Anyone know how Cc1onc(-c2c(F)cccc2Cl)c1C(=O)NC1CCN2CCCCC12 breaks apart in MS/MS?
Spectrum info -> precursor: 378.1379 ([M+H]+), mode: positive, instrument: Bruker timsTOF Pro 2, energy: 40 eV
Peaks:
96.082   138
122.097   137
124.113   355
139.124   21
167.119   25
168.002   50
195.997   999
238.007   39
376.123   57
378.139   128
Ion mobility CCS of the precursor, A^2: 187.7
